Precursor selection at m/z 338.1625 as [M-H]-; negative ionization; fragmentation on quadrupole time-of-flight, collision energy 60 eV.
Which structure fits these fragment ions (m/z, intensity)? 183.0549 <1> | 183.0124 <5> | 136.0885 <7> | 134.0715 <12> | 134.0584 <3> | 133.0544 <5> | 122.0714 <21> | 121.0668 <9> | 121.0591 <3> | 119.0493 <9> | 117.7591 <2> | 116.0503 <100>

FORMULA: C18H21N5O2
SMILES: Cc1n[nH]c(C2CCOC2CN(C)C(=O)c2ccc(C)c(C#N)c2)n1
NAME: 3-cyano-N,4-dimethyl-N-{[(2S,3S)-3-(3-methyl-1H-1,2,4-triazol-5-yl)oxolan-2-yl]methyl}benzamide
